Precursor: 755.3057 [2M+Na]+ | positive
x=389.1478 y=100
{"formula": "C21H22N2O4", "instrument": "Bruker timsTOF Pro 2", "collision_energy": "60 eV", "ccs": "266.0"}
